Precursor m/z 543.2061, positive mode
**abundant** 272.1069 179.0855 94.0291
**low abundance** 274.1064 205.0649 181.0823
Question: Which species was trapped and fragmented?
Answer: [2M+H]+
Question: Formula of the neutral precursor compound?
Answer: C11H17N3O3S
Question: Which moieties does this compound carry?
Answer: amide; sulfonamide
Question: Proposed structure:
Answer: CS(=O)(=O)N1CCCN(C(=O)c2cc[nH]c2)CC1
Question: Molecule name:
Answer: 1-methanesulfonyl-4-(1H-pyrrole-3-carbonyl)-1,4-diazepane
Question: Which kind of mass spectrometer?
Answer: Bruker timsTOF Pro 2
Question: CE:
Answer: 40 eV
Question: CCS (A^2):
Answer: 210.1
